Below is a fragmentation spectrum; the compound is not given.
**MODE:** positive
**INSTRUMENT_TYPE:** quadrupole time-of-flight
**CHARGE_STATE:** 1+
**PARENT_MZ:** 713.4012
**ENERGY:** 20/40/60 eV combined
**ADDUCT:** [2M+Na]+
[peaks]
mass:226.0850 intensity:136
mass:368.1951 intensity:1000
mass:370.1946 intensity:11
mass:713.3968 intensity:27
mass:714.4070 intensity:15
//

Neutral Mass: 345.2052
Precursor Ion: C38H54N6NaO6+
Fragments: 368.1951 C19H27N3NaO3+; 226.0850 C12H13NNaO2+
Formula: C19H27N3O3
Rdbe: 8
Groups: amide, tertiary amine, pyridine, morpholine, pyrrolidine
Smiles: CCC1CCc2[nH]c(=O)c(C(=O)N3CC4OCCN(C)C4C3)cc2C1
